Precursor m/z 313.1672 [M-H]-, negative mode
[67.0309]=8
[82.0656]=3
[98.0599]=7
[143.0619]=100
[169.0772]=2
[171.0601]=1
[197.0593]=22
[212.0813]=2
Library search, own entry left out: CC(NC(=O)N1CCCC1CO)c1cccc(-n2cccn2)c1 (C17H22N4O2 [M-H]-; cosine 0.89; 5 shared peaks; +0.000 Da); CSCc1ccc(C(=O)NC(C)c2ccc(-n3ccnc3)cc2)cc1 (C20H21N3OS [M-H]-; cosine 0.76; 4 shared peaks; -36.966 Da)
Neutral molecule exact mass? 314.1743
Molecular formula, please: C17H22N4O2
Interpreted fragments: 143.0619 C9H7N2-, 98.0599 C5H8NO-, 67.0309 C3H3N2-
Canonical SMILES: CC(NC(=O)N1CCCC1CO)c1cccc(-n2ccnc2)c1
Assigned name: (2R)-2-(hydroxymethyl)-N-{1-[3-(1H-imidazol-1-yl)phenyl]ethyl}pyrrolidine-1-carboxamide
MS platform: Bruker timsTOF Pro 2
CE: 40 eV
Collision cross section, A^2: 180.3
